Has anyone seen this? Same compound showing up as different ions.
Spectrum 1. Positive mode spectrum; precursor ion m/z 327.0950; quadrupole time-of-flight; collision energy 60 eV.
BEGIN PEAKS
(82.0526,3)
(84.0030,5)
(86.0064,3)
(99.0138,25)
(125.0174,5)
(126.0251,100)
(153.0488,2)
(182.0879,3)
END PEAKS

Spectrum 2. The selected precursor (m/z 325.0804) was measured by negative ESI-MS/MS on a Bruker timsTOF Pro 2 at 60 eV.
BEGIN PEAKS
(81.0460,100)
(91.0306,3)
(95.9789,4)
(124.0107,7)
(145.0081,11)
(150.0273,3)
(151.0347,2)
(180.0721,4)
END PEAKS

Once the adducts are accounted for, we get 326.0877 from 327.0950 as [M+H]+, 326.0877 from 325.0804 as [M-H]-.
FORMULA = C13H18N4O2S2
FRAGMENTS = from the [M-H]- precursor, 180.0721 C9H12N2S-; 145.0081 C4H5N2O2S-; 124.0107 C5H4N2S-; 95.9789 C3N2S-; 81.0460 C4H5N2-
SMILES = O=S(=O)(Nc1nc2c(s1)CC(CC)CC2)c1cnn(C)c1
